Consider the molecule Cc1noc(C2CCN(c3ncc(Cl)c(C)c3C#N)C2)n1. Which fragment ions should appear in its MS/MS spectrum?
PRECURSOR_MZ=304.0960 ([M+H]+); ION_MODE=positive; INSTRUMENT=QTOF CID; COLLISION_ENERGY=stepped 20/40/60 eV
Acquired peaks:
304.0971[100%] "C14H15ClN5O+",180.0331[51%] "C8H7ClN3+",151.0064[27%] "C7H4ClN2+",246.0440[22%] "C12H9ClN3O+",137.0717[14%] "C7H9N2O+",230.0490[13%],248.0594[13%] "C12H11ClN3O+",220.0645[13%] "C11H11ClN3+"
Collision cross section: 167.3
